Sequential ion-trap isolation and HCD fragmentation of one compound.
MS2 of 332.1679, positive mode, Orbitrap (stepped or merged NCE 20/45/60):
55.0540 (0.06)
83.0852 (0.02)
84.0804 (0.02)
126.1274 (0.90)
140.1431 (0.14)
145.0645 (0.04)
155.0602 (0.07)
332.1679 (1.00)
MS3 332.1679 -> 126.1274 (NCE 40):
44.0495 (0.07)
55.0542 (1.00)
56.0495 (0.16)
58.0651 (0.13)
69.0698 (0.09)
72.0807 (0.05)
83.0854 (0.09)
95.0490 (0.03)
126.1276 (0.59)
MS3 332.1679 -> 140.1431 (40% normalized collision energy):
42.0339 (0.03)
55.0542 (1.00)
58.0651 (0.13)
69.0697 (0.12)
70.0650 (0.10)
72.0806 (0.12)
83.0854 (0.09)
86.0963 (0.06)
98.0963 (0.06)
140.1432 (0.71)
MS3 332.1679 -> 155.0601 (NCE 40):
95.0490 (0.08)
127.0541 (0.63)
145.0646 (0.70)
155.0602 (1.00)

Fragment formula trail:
C19H26NO2S+ -(C11H10O2S)-> C8H16N+
C19H26NO2S+ -(C10H8O2S)-> C9H18N+
- Ionized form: [M+H]+
- Formula: C19H25NO2S
- SMILES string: CC(CS(=O)(=O)c1ccc2ccccc2c1)N1CCCC(C)C1
